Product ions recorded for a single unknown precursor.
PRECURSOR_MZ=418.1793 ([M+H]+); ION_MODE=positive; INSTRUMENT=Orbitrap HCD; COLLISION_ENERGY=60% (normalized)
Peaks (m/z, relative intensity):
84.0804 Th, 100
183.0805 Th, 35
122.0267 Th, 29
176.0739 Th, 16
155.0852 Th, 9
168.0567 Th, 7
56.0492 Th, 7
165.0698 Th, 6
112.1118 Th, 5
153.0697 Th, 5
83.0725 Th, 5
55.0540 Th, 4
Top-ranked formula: C21H27N3O4S. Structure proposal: CCS(=O)(=O)N1CCC(NC(=O)NCc2cccc(Oc3ccccc3)c2)CC1.
